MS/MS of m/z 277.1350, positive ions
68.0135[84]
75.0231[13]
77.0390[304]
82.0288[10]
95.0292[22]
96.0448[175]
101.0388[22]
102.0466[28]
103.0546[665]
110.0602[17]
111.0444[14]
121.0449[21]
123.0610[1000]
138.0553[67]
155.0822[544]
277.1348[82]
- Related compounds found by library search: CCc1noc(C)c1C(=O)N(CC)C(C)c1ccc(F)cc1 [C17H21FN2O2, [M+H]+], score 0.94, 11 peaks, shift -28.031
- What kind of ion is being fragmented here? [M+H]+
- neutral_monoisotopic_mass: 276.1274
- Write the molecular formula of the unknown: C15H17FN2O2
- IHD? 8
- Structure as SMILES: c1(C(=O)NC(C)c2cccc(F)c2)c(CC)noc1C
- Instrument: Bruker timsTOF Pro 2
- Energy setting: stepped 20/40/60 eV
- Collision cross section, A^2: 162.6
